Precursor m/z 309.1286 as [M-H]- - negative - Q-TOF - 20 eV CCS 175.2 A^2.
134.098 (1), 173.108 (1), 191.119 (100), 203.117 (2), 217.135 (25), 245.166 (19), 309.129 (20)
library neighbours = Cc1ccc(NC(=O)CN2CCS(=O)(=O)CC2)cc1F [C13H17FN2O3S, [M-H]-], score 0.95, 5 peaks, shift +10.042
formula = C15H22N2O3S
precursor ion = C15H21N2O3S-
smiles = c1(NC(=O)CN2CCS(=O)(=O)CC2)c(C)cc(C)cc1C
